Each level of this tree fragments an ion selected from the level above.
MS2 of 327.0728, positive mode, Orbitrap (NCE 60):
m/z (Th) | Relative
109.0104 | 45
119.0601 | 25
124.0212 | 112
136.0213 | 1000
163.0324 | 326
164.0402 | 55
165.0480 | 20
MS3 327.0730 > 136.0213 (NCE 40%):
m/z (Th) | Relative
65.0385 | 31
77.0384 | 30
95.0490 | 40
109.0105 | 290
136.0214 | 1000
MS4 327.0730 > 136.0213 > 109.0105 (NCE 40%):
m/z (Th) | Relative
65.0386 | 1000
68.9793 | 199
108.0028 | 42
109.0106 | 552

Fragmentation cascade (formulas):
C16H15N4S2+ -(C9H9N3S)-> C7H6NS+ -(CHN)-> C6H5S+
By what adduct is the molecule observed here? [M+H]+. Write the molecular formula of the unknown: C16H14N4S2. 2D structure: c1ccc2c(c1)SCC(NNC1=Nc3ccccc3SC1)=N2.
